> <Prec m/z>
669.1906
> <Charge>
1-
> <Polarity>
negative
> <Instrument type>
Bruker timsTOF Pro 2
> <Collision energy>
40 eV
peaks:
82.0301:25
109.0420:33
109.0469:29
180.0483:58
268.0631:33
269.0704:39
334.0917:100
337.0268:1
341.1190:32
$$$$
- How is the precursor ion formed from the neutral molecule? [2M-H]-
- Neutral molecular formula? C17H18FNO3S
- How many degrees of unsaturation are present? 9
- Present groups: carboxylic acid, alcohol, tertiary amine, benzene ring, pyrrolidine, thiophene, aryl fluoride
- Give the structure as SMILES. OC(=O)c1sccc1CN1CCC(O)(Cc2ccc(F)cc2)C1
